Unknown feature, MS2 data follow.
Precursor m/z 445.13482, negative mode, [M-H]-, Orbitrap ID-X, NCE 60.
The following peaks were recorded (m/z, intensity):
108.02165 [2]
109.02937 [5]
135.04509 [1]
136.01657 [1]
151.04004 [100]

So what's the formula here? C19H26O12. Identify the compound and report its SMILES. CC(=O)c1ccc(OC2OCC(O)C(O)C2OC2(CO)OC(CO)C(O)C2O)c(O)c1.
